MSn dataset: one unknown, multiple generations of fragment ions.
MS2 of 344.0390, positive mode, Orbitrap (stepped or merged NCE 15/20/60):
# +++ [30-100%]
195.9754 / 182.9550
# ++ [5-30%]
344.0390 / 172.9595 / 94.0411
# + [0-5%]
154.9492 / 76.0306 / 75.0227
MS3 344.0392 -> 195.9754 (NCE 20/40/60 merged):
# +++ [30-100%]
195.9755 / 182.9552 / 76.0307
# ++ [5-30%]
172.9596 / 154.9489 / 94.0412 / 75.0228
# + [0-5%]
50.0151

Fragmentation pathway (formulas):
C16H15BrN3O+ -(C8H8N2O)-> C8H7BrN+
- Ion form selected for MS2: [M+H]+
- State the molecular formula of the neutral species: C16H14BrN3O
- Any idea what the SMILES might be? CC(=Nn1c(C)cc(C)c(C#N)c1=O)c1ccc(Br)cc1
